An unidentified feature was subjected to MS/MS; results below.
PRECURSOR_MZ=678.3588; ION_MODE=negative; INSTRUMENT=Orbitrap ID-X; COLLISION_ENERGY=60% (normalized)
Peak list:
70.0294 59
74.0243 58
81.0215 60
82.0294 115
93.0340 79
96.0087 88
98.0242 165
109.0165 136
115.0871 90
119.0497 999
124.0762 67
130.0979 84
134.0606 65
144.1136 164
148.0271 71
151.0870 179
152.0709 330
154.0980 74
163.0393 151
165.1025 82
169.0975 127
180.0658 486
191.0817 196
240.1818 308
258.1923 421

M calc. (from [M-H]-): 678.3588 + 1.0073 = 679.3661 Da
Candidates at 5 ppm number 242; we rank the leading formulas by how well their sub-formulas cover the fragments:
C31H53N9O4S2 -0.2 ppm, 100%
C36H47F2N7O4 +0.5 ppm, 100%
C27H50FN9O10 -0.6 ppm, 100%
C30H49N9O9 +1.1 ppm, 100%
Tied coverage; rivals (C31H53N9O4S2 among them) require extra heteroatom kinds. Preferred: C30H49N9O9, +1.1 ppm, RDBE 11.
Taking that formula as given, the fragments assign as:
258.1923 C11H24N5O2-, loss of C19H24N4O7
240.1818 C11H22N5O-, loss of C19H26N4O8
191.0817 C10H11N2O2-, loss of C20H37N7O7
180.0658 C9H10NO3-, loss of C21H38N8O6
163.0393 C9H7O3-, loss of C21H41N9O6
151.0870 C8H11N2O-, loss of C22H37N7O8
144.1136 C6H14N3O-, loss of C24H34N6O8
119.0497 C8H7O-, loss of C22H41N9O8
98.0242 C4H4NO2-, loss of C26H44N8O7
Substructure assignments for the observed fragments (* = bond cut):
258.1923 *CCCC(NC(=O)C(N)CCCN=C(N)N)C(*)=O
180.0658 *NC(Cc1ccc(O)cc1)C(=O)O
163.0393 *C(Cc1ccc(O)cc1)C(=O)O
144.1136 *NC(=O)C(CCCCN)N*
The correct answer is Thymopentin, C30H49N9O9, SMILES CC(C)C(NC(=O)C(CC(=O)O)NC(=O)C(CCCCN)NC(=O)C(N)CCCN=C(N)N)C(=O)NC(Cc1ccc(O)cc1)C(=O)O.
